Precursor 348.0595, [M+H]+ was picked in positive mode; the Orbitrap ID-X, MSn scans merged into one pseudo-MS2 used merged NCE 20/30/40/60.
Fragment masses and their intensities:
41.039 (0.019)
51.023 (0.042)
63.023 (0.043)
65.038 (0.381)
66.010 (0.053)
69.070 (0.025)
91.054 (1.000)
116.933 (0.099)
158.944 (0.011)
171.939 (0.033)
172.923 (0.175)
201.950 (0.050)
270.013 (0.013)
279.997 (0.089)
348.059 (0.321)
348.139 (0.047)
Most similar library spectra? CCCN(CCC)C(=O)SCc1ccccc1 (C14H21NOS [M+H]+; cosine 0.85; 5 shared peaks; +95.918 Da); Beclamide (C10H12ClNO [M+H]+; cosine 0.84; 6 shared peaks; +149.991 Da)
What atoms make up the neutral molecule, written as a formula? C17H18BrNO2
What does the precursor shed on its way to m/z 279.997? C5H8
Structurally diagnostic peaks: 91.054 = benzyl/tropylium
Functional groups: amide; benzene ring; furan; aryl bromide
Which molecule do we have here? N-benzyl-5-bromo-N-(cyclobutylmethyl)-2-furamide
Structure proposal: O=C(c1ccc(Br)o1)N(Cc1ccccc1)CC1CCC1
